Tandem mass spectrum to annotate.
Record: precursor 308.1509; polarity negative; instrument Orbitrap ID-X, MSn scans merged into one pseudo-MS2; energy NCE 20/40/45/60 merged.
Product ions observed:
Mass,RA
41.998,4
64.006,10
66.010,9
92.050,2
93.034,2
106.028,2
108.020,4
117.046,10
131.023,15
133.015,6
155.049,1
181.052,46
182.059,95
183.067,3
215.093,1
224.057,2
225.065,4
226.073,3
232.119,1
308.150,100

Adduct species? [M-H]-. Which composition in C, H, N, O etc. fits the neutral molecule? C17H19N5O. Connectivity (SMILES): c1ccc(Oc2nc(NC3CCCCC3)c3[nH]cnc3n2)cc1.
